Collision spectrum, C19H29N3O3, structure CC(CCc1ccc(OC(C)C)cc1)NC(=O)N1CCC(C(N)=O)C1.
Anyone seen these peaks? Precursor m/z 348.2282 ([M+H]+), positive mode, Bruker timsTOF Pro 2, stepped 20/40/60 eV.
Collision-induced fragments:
> 30 %: 98.0606 [C5H8NO+] 115.0872 [C5H11N2O+] | 5–30 %: 70.0655 [C4H8N+] 86.0605 [C4H8NO+] 107.0497 [C7H7O+] 124.0398 [C6H6NO2+] 141.0665 [C6H9N2O2+] 348.2289 [C19H30N3O3+] | ≤ 5 %: 69.0340 [C4H5O+] 96.0445 [C5H6NO+] 149.0964 [C10H13O+] 158.0929 [C6H12N3O2+] 289.1563 [C16H21N2O3+] 331.2018 [C19H27N2O3+]
